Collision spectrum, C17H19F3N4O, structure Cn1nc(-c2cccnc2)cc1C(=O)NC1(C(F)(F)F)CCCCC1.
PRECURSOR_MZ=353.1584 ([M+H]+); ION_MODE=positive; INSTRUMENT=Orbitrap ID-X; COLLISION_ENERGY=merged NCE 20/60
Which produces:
**Weak** 105.0447	130.0651	132.0808	185.0822 [C10H9N4+]
**Medium** 117.0573	160.0869 [C9H10N3+]
**Strong** 203.0927 [C10H11N4O+]	353.1580 [C17H20F3N4O+]
